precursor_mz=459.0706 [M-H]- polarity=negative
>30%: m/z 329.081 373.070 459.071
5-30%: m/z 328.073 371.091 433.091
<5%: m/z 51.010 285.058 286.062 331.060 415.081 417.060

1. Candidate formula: C25H16O9
2. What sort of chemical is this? Benzopyrans / 1-benzopyrans
3. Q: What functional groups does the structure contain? carboxylic acid, ester, lactone, benzene ring
4. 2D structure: CC(=O)Oc1ccc2c(c1)Oc1cc(OC(C)=O)ccc1C21OC(=O)c2cc(C(=O)O)ccc21
5. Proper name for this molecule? 5-Carboxyfluorescein diacetate
6. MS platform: Orbitrap ID-X
7. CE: NCE 20
